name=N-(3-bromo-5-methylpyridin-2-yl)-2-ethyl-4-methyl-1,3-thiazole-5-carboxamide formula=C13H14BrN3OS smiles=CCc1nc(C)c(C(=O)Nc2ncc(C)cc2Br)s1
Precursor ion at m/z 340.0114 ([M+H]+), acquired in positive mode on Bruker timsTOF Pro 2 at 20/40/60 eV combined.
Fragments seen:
- strong: 126.038 [C6H8NS+], 128.054 [C6H10NS+], 154.033 [C7H8NOS+], 340.012 [C13H15BrN3OS+]
- medium: 70.995, 113.030 [C5H7NS+], 212.967 [C7H6BrN2O+]
Collision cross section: 167.8
